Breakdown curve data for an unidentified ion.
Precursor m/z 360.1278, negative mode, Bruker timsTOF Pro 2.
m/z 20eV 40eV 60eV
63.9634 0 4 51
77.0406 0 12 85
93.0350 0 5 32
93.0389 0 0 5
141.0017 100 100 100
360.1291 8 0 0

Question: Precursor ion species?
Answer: [M-H]-
Question: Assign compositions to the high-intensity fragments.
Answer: 141.0017 C6H5O2S-, 93.0350 C6H5O-, 77.0406 C6H5-, 63.9634 O2S-
Question: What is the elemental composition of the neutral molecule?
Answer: C19H23NO4S
Question: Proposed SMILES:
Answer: O=C(NC1CCCCCC1)c1ccc(CS(=O)(=O)c2ccccc2)o1
